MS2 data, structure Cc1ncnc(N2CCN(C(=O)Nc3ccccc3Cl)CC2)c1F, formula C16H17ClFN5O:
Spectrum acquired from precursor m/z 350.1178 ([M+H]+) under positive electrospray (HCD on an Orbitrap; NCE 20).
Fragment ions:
strong (>30%): 350.1171
medium (5-30%): 197.1195 223.0989
weak (<5%): 154.0773 220.1128
